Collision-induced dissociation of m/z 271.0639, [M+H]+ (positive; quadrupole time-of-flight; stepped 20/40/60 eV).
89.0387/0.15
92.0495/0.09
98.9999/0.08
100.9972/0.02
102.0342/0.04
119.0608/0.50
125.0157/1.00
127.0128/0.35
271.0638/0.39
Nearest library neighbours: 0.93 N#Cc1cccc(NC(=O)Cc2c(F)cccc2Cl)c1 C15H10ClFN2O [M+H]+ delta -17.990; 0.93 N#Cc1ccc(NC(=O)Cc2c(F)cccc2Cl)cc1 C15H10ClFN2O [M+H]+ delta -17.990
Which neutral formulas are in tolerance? C15H11ClN2O (+2.3 ppm), C9H12F2O7 (+5.6 ppm), C13H15FOS2 (+6.6 ppm), C11H15N2O2PS (-9.5 ppm); 32 CHNOPSFCl formulas within 10 ppm
Which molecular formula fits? C15H11ClN2O
Q: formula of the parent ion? C15H12ClN2O+
Main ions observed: 125.0157 C7H6Cl+, 119.0608 C7H7N2+, 102.0342 C7H4N+, 92.0495 C6H6N+, 89.0387 C7H5+
Best-matching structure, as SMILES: N#Cc1ccc(NC(=O)Cc2ccc(Cl)cc2)cc1
